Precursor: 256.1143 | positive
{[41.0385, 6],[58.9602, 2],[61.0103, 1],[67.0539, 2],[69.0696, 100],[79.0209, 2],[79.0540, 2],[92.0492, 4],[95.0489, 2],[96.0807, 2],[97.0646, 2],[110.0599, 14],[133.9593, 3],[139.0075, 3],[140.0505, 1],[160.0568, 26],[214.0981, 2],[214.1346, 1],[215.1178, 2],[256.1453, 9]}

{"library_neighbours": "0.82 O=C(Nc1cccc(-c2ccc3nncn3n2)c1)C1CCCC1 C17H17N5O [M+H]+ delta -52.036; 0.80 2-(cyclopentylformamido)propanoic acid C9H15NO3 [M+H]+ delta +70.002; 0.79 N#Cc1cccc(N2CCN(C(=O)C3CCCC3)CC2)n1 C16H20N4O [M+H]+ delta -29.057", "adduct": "[M+H]+", "formula": "C13H15F2NO2", "smiles": "O=C(Nc1ccc(OC(F)F)cc1)C1CCCC1", "instrument": "Orbitrap ID-X", "collision_energy": "NCE 45%"}
